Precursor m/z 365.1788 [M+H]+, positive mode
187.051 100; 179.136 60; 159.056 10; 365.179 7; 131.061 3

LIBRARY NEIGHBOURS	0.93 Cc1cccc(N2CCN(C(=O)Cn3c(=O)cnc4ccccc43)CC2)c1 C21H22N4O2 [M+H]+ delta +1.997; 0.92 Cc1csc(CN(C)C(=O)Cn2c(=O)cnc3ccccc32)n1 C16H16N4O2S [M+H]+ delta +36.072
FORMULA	C18H22F2N4O2
SMILES	CCC1CN(C(=O)Cn2c(=O)cnc3ccccc32)CCN1CC(F)F
INSTRUMENT	Bruker timsTOF Pro 2
COLLISION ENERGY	20 eV
CCS	177.8
